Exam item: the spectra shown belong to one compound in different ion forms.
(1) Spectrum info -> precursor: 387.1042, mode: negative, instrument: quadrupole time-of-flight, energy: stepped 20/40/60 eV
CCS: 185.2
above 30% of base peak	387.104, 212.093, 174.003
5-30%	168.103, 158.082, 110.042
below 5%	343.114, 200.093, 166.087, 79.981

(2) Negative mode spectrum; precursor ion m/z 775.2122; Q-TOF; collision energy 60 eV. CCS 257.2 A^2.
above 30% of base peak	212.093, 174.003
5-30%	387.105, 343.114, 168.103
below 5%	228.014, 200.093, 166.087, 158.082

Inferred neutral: 388.1115 from 387.1042 as [M-H]-, 388.1097 from 775.2122 as [2M-H]-
FORMULA: C16H21FN2O6S
FRAGMENTS: from the [M-H]- precursor, 343.114 C15H20FN2O4S-; 212.093 C10H14NO4-; 174.003 C6H5FNO2S-; 168.103 C9H14NO2-; 158.082 C7H12NO3-
SMILES: O=C(CCNS(=O)(=O)c1ccc(F)cc1)NC(C(=O)O)C1CCCOC1
